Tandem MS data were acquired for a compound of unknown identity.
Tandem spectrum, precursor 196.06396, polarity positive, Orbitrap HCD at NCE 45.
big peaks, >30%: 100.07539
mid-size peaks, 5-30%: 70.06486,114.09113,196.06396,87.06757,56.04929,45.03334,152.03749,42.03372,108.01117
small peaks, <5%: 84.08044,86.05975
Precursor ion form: [M+H]+. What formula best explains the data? C6H13NO4S. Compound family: Organoheterocyclic compounds > Oxazinanes > Morpholines. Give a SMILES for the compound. O=S(=O)(O)CCN1CCOCC1. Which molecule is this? MES.
